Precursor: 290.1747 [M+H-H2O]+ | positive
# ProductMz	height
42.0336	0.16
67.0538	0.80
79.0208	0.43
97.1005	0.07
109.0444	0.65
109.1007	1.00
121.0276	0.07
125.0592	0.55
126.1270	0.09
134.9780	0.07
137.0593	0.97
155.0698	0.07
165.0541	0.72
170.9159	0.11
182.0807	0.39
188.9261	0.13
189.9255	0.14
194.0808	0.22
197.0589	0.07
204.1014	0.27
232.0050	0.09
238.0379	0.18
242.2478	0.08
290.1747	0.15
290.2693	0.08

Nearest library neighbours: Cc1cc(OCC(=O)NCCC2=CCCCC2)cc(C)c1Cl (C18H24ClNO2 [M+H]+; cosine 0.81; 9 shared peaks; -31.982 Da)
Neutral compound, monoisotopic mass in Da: 307.1784
Candidate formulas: C17H25NO4 (-1.2 ppm), C18H26FNS (+3.2 ppm), C14H26FNO5 (-4.9 ppm); 8 CHNOPSFCl formulas within 5 ppm
Q: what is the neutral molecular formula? C17H25NO4
Fragmentation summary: 165.0541 C9H9O3+, 137.0593 C8H9O2+, 125.0592 C7H9O2+, 109.1007 C8H13+, 67.0538 C5H7+
Structural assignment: COc1cccc(OCC(=O)NCC(O)C2CCCCC2)c1
Which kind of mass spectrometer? Orbitrap ID-X
CE: NCE 30%
